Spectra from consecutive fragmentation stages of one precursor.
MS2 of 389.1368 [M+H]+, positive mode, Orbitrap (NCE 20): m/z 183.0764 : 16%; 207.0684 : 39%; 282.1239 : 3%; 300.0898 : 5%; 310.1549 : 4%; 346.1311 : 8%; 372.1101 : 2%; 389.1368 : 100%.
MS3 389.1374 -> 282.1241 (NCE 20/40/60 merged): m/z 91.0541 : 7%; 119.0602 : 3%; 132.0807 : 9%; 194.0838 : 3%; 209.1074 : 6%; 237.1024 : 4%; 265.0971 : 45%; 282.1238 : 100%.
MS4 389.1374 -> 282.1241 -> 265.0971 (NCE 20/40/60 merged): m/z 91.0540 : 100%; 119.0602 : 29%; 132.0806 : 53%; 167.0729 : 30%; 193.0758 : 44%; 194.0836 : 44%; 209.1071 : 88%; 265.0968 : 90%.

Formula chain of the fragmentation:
C19H22ClN4O3+ -(C3H6ClNO)-> C16H16N3O2+ -(H3N)-> C16H13N2O2+
FORMULA: C19H21ClN4O3
SMILES: CCOC(=O)C1=C(C)NC(=O)NC1c1c(C)nn(-c2ccc(C)cc2)c1Cl
